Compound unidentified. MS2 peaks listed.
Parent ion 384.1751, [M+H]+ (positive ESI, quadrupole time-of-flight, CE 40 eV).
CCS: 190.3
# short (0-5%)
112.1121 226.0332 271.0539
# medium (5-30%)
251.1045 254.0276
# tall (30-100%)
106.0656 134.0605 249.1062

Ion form [M+H]+; neutral M computed as 384.1751 - 1.0073 = 383.1678.
79 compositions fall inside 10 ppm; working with C21H25N3O2S (+2.8 ppm; RDBE 11).
My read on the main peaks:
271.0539 C14H11N2O2S+, loss of C7H15N
254.0276 C14H8NO2S+, loss of C7H18N2
249.1062 C13H17N2OS+, loss of C8H9NO
226.0332 C13H8NOS+, loss of C8H18N2O
134.0605 C8H8NO+, loss of C13H18N2OS
106.0656 C7H8N+, loss of C14H18N2O2S
Substructures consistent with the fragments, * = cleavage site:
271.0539 *C(=O)c1cccnc1SCc1ccc(C(N)=O)cc1
254.0276 *C(=O)c1ccc(CSc2ncccc2C(*)=O)cc1
249.1062 *Sc1ncccc1C(=O)N1CCCCCCC1
134.0605 *Cc1ccc(C(N)=O)cc1
Everything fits NC(=O)c1ccc(CSc2ncccc2C(=O)N2CCCCCCC2)cc1, a C21H25N3O2S molecule.
